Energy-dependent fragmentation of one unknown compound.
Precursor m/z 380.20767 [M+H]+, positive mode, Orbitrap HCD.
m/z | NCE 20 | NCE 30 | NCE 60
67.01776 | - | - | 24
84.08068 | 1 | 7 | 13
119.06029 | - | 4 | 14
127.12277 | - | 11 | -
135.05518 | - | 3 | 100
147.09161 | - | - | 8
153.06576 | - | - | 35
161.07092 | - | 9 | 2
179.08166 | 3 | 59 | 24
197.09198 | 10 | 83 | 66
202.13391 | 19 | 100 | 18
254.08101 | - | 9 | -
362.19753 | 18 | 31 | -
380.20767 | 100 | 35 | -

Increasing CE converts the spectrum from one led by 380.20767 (C21H26N5O2+) to one led by 135.05518 (C7H7N2O+).
1. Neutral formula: C21H25N5O2
2. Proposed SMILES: CC1Cc2c(C(=O)N3CCC(c4c[nH]c5ncccc45)CC3)n[nH]c2C(C)O1
